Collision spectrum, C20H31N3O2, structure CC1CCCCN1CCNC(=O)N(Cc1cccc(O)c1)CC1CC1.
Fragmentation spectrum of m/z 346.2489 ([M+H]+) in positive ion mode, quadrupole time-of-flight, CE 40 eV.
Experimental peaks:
m/z: 87.055 | ab: 105 | ann: C3H7N2O+; m/z: 99.056 | ab: 383 | ann: C4H7N2O+; m/z: 107.050 | ab: 919 | ann: C7H7O+; m/z: 141.103 | ab: 381 | ann: C7H13N2O+; m/z: 161.096 | ab: 111 | ann: C11H13O+; m/z: 169.134 | ab: 999 | ann: C9H17N2O+; m/z: 193.098 | ab: 790 | ann: C10H13N2O2+; m/z: 247.145 | ab: 859 | ann: C14H19N2O2+
Ion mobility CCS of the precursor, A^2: 186.2
